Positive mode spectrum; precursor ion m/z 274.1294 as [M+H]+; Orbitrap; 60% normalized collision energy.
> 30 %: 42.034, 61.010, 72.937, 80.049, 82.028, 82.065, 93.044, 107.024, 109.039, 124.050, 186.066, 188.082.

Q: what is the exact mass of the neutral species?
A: 273.1226
Q: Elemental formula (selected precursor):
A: C13H16N5O2+
Q: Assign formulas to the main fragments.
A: 186.066 C10H8N3O+, 109.039 C5H5N2O+, 93.044 C5H5N2+, 80.049 C5H6N+, 42.034 C2H4N+
Q: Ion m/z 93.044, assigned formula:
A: C5H5N2+
Q: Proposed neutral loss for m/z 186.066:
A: C3H8N2O
Q: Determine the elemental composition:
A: C13H15N5O2
Q: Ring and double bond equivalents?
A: 9
Q: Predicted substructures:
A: lactam; aniline nitrogen; pyrrolidine; pyrimidine
Q: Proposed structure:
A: Cc1noc2ncnc(N3CCC4(CNC(=O)C4)C3)c12
